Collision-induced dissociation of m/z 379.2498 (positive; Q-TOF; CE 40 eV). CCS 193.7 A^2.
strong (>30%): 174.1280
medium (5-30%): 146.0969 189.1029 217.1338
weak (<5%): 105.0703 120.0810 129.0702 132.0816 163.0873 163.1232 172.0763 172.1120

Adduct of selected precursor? [M+H]+. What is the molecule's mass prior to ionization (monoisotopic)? 378.2420. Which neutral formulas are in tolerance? C23H30N4O (+1.5 ppm), C18H36FN2O3P (-5.9 ppm), C12H30N10O4 (-6.9 ppm); 29 CHNOPSFCl formulas within 10 ppm. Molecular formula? C23H30N4O. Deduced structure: O=C(NCC1NCCc2ccccc21)NC(CN1CCCC1)c1ccccc1.
